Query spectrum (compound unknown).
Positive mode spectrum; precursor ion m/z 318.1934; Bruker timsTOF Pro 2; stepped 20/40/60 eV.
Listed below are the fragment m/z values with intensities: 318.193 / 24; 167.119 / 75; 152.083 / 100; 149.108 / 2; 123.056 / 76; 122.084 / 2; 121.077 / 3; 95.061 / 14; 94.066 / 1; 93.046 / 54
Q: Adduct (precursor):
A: [M+H]+
Q: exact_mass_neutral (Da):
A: 317.1852
Q: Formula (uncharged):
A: C16H23N5O2
Q: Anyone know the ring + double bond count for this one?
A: 8
Q: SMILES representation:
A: C1CCC(CNCc2nccnc2OC)C(c2ccnn2C)O1
